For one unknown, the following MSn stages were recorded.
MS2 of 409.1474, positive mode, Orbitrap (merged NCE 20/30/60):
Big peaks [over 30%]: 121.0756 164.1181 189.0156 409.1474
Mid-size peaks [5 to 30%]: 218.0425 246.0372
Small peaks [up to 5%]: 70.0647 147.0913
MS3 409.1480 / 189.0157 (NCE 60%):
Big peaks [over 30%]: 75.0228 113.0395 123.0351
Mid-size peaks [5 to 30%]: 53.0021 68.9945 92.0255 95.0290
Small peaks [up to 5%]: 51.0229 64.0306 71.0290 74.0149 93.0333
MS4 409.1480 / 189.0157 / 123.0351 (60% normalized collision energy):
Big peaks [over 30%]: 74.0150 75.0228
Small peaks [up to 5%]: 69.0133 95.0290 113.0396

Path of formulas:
C19H20F3N4O3+, minus C11H16N4O gives C8H4F3O2+
ADDUCT: [M+H]+
FORMULA: C19H19F3N4O3
SMILES: O=C(NCC(=O)N1CCN(c2ccccn2)CC1)c1ccc(OC(F)(F)F)cc1
NAME: N-{2-OXO-2-[4-(PYRIDIN-2-YL)PIPERAZIN-1-YL]ETHYL}-4-(TRIFLUOROMETHOXY)BENZAMIDE
